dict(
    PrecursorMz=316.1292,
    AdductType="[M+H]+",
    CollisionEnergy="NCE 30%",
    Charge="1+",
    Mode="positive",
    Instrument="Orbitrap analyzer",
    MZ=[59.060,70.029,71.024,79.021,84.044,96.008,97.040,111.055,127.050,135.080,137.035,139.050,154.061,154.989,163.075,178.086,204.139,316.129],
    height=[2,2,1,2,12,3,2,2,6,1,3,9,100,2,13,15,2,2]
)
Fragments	178.086 C10H12NO2+; 163.075 C10H11O2+; 154.061 C6H8N3O2+
Formula	C16H17N3O4
Smiles	COc1ccc2c(c1)C(NC(=O)c1cnc(OC)nc1)CCO2
